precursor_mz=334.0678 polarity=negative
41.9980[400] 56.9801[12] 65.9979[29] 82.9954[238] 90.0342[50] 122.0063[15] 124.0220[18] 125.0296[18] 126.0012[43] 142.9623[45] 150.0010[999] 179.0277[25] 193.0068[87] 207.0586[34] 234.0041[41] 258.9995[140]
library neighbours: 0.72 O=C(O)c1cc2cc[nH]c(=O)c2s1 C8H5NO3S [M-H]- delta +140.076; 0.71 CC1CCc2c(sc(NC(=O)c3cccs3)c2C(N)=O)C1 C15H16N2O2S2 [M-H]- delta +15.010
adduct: [M-H]-
neutral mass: 335.0762
candidate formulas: C15H12ClF2N5 (+0.4 ppm), C14H13N3O7 (-0.8 ppm), C17H18ClNO2S (+1.2 ppm), C15H14FN3O3S (+3.2 ppm), C15H17N3O2S2 (-3.4 ppm); 42 CHNOPSFCl formulas within 5 ppm
formula: C15H17N3O2S2
fragments: 258.9995 C12H7N2OS2-; 234.0041 C11H8NOS2-; 207.0586 C10H11N2OS-; 193.0068 C8H5N2O2S-; 150.0010 C7H4NOS-; 126.0012 C5H4NOS-; 82.9954 C4H3S-; 41.9980 CNO-
diagnostic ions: 41.9980 = cyanate
smiles: CCN1CCc2c(sc(NC(=O)c3cccs3)c2C(N)=O)C1
instrument: Orbitrap ID-X
collision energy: NCE 60
